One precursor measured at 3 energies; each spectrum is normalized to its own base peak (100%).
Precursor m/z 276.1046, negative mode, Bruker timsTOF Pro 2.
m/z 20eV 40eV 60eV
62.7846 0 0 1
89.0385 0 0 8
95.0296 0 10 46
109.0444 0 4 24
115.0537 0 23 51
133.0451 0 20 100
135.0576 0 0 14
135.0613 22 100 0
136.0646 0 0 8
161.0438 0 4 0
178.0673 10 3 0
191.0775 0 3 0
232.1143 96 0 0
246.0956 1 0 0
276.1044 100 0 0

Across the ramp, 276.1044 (C15H15FNO3-) is the base peak at the low end and 133.0451 (C9H6F-) at the high end.
1. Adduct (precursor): [M-H]-
2. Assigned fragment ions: 232.1143 C14H15FNO-; 178.0673 C10H9FNO-; 135.0613 C9H8F-; 133.0451 C9H6F-; 115.0537 C9H7-; 109.0444 C7H6F-; 95.0296 C6H4F-
3. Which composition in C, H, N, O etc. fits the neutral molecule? C15H16FNO3
4. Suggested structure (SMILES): OC(=O)C1CCN(C(=O)C2CC2c2cccc(F)c2)C1
